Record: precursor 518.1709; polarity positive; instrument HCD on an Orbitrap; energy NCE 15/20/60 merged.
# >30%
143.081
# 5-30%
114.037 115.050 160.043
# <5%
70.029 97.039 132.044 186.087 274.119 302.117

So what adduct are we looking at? [M+H]+. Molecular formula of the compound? C23H27N5O7S. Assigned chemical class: Amino acids, peptides, and analogues. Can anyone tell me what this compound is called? piperacillin. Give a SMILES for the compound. CCN1CCN(C(=O)NC(C(=O)NC2C(=O)N3C2SC(C)(C)C3C(=O)O)c2ccccc2)C(=O)C1=O.
